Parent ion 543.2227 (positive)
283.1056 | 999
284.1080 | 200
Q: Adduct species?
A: [2M+Na]+
Q: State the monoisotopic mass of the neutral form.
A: 260.1161
Q: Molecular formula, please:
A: C14H16N2O3
Q: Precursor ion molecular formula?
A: C28H32N4NaO6+
Q: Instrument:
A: Bruker timsTOF Pro 2
Q: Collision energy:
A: stepped 20/40/60 eV
Q: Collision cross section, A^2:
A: 230.4
